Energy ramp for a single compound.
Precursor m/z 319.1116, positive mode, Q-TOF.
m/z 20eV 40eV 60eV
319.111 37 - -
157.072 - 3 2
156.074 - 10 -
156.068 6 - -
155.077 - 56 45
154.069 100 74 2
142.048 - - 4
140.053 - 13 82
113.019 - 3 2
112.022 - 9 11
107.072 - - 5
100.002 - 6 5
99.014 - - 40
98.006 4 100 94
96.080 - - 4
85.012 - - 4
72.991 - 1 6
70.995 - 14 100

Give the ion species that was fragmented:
[M+H]+
Note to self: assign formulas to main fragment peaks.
155.077 C8H13NS+, 154.069 C8H12NS+, 140.053 C7H10NS+, 99.014 C4H5NS+, 98.006 C4H4NS+
Which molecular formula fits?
C16H18N2O3S
Suggested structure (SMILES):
CC(C)(C)c1nc(COc2cccc3c2NC(=O)CO3)cs1
So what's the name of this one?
5-[(2-tert-butyl-1,3-thiazol-4-yl)methoxy]-3,4-dihydro-2H-1,4-benzoxazin-3-one
